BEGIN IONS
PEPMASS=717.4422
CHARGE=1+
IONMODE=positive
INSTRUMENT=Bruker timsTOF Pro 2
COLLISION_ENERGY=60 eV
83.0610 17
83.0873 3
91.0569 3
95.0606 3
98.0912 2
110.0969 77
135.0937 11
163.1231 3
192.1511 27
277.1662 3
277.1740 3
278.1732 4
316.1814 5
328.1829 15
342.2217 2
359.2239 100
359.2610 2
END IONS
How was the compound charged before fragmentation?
[2M+H]+
Deduce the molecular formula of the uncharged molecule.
C20H27FN4O
Assign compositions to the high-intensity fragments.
359.2239 C20H28FN4O+; 110.0969 C7H12N+; 83.0610 C4H7N2+
Sum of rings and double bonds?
9
Structural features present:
amide, tertiary amine, benzene ring, piperidine, imidazole, aryl fluoride
Molecular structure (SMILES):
c1ncc(C2C(CN(C)C(=O)Cc3cccc(F)c3)CCCN2C)n1C
